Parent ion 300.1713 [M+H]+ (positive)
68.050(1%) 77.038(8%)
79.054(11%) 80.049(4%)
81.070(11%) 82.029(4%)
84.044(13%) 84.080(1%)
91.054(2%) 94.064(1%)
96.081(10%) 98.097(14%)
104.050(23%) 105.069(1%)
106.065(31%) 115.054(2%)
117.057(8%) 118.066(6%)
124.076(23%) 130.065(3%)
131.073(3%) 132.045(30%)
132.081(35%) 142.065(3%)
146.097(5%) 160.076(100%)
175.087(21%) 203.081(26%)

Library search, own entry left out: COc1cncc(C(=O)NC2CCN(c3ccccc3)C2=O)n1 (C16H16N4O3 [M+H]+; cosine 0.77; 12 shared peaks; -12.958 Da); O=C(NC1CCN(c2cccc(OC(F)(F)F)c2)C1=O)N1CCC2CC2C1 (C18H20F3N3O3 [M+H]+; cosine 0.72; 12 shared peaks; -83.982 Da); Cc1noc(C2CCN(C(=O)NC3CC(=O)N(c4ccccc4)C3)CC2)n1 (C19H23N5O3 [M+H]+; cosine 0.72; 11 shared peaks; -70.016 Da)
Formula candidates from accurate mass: C8H23FN7O2P (+1.8 ppm), C17H21N3O2 (+2.2 ppm), C12H21F4N3O (+6.5 ppm), C11H26ClN3O4 (+9.5 ppm), C12H19F2N7 (-9.9 ppm); 22 CHNOPSFCl formulas within 10 ppm
From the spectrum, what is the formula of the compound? C17H21N3O2
Write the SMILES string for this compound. C=CCN(CC=C)C(=O)NC1CCN(c2ccccc2)C1=O
Instrument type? Bruker timsTOF Pro 2
Which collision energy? 40 eV
CCS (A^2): 172.8
